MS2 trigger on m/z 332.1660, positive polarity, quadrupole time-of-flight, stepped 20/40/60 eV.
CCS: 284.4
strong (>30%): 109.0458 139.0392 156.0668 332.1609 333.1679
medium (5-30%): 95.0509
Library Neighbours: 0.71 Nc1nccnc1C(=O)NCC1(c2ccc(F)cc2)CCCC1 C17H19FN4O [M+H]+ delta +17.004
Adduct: [M+H]+
Candidate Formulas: C12H22FN7OS (-1.0 ppm), C19H22FNO3 (+1.1 ppm), C10H27FN5O2PS (-6.0 ppm), C17H19F2N5 (-6.4 ppm), C16H26FNO3S (-9.1 ppm); 40 CHNOPSFCl formulas within 10 ppm
Formula: C19H22FNO3
Fragments: 156.0668 C7H10NO3+, 139.0392 C7H7O3+, 109.0458 C7H6F+
Smiles: Cc1oc(C(=O)NC2CCC(c3ccc(F)cc3)CC2)cc1CO
